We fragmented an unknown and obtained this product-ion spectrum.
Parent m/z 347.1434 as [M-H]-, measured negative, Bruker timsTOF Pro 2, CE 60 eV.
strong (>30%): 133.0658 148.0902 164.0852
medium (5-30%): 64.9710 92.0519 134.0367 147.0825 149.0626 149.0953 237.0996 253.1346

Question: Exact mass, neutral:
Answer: 348.1508
Question: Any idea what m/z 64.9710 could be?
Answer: HO2S-
Question: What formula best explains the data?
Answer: C18H24N2O3S
Question: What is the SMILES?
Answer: CCOc1cc(C)c(C(C)C)cc1S(=O)(=O)NCc1ccncc1
